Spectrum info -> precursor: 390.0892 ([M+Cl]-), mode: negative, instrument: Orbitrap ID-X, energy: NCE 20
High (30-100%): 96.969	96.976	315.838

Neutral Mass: 355.1200
Candidate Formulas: C9H19F5N5O2P (+0.4 ppm), C18H18ClN5O (-0.5 ppm), C18H17F4NO2 (+0.7 ppm); 38 CHNOPSFCl formulas within 5 ppm
Formula: C18H18ClN5O
